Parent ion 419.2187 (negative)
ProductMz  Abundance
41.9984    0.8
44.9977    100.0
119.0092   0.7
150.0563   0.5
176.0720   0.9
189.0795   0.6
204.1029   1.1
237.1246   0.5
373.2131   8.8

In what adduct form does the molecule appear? [M+HCOO]-
Formulas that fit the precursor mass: C21H30N2O4 (-0.2 ppm), C19H32F2N2OS (+0.4 ppm), C16H31ClN6O2 (+2.1 ppm), C16H30F4N2O3 (+3.3 ppm); 23 CHNOPSFCl formulas within 5 ppm
Suggest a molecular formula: C21H30N2O4
Main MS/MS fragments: 373.2131 C21H29N2O4-
Annotated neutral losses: CH2O2 (formic acid from the adduct) to 373.2131
Can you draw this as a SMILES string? COc1ccc(C(=O)N2CCCC2C(=O)NCC2CCOC2C(C)C)cc1
Instrument: Orbitrap ID-X, MSn scans merged into one pseudo-MS2
Energy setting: stepped or merged NCE 15/20/40/60
